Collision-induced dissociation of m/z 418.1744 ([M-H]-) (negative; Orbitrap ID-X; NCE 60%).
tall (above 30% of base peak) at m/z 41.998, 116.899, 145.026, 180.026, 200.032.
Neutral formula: C22H24F3N3O2. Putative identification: N-METHYL-3-[3-({[4-(TRIFLUOROMETHYL)PHENYL]METHYL}CARBAMOYL)PHENYL]PIPERIDINE-1-CARBOXAMIDE. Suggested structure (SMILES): c1ccc(C2CCCN(C(=O)NC)C2)cc1C(=O)NCc1ccc(C(F)(F)F)cc1.
